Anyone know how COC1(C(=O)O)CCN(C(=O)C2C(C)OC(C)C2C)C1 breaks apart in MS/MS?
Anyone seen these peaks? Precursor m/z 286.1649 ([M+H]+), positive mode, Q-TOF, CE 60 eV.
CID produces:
strong (>30%): 67.0548 [C5H7+] 68.0510 [C4H6N+] 79.0540 [C6H7+] 97.0658 [C6H9O+] 100.0763 [C5H10NO+]
medium (5-30%): 72.0444 [C3H6NO+] 77.0384 [C6H5+] 85.0169 [C3H3NO2+] 86.0588 [C4H8NO+] 95.0874 [C7H11+] 100.0399 [C4H6NO2+]
CCS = 163.2
